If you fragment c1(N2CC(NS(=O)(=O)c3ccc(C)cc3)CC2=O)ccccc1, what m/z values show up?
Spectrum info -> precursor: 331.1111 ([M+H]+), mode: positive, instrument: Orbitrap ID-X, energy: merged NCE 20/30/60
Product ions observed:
peak_mz    I          assignment
65.038     6.4
91.054     68.1       C7H7+
104.049    18.1       C7H6N+
106.065    10.5       C7H8N+
109.065    27.7
117.057    9.2        C8H7N+
118.065    16.4       C8H8N+
119.060    34.2
132.081    23.0       C9H10N+
133.076    9.8        C8H9N2+
134.084    13.5       C8H10N2+
155.016    59.0       C7H7O2S+
160.076    85.5       C10H10NO+
176.095    12.7       C10H12N2O+
289.101    8.8        C15H17N2O2S+
331.111    100.0      C17H19N2O3S+
